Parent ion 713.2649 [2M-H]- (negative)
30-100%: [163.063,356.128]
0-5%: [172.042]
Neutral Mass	357.1356
Formula	C18H20ClN5O
Fragments	356.128 C18H19ClN5O-; 163.063 C7H7N4O-
Rdbe	11
Name	4-(3-chlorophenyl)-N-[(3-cyclopropyl-1H-1,2,4-triazol-5-yl)methyl]-1,2,3,6-tetrahydropyridine-1-carboxamide
Smiles	N1(C(=O)NCc2nc(C3CC3)n[nH]2)CC=C(c2cccc(Cl)c2)CC1
Instrument	Bruker timsTOF Pro 2
Collision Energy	40 eV
Ccs	257.2
